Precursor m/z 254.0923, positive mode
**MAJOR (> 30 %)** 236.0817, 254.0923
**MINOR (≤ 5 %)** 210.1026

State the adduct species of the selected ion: [M+H]+. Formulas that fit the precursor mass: C14H11N3O2 (-0.4 ppm), C6H13ClFN7O (-1.5 ppm), C9H14F3N3S (-4.1 ppm), C8H17Cl2N5 (-4.3 ppm), C11H12FN3O3 (-4.9 ppm); 9 CHNOPSFCl formulas within 5 ppm. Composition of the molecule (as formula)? C14H11N3O2. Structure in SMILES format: O=C(O)c1c[nH]cc1-c1cnn(-c2ccccc2)c1. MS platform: Orbitrap ID-X. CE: NCE 20.
